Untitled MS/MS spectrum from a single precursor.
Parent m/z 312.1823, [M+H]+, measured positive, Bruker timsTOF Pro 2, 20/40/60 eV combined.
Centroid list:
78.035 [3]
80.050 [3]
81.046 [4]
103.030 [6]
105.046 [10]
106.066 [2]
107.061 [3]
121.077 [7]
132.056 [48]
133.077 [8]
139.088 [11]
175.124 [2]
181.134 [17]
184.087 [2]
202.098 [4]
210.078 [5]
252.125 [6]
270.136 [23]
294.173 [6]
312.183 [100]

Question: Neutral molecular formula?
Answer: C17H21N5O
Question: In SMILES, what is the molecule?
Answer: CC(C)n1cc(C2CN(c3ncccc3C#N)CC2CO)cn1
